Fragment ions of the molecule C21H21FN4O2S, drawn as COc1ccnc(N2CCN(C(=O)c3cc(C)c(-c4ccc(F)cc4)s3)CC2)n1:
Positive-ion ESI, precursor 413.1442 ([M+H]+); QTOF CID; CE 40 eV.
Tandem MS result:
Product m/z:
147.0611,219.0283,221.0249
Int.:
5,100,5
label:
-,C12H8FOS+,-
Collision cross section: 194.9
